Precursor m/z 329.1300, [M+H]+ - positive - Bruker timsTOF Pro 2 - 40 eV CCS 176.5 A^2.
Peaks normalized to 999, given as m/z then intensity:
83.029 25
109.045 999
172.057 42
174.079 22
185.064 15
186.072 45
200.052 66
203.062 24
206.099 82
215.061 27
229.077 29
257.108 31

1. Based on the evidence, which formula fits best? C18H17FN2O3
2. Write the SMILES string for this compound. O=C(O)c1cc(C(=O)N(Cc2ccccc2F)CC2CC2)ccn1
